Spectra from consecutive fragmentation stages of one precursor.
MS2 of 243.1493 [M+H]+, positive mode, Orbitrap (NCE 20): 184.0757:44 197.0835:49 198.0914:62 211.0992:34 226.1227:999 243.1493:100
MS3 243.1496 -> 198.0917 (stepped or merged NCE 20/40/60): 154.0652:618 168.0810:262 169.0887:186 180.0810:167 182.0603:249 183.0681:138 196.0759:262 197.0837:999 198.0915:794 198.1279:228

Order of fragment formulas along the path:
C15H19N2O+ -(C2H7N)-> C13H12NO+
- Proposed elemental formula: C15H18N2O
- Structure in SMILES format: C1C(C)=CC2Cc3[nH]c(=O)ccc3C1(N)C2=CC
- Record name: Huperzine A
- Family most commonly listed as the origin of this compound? Lycopodiaceae
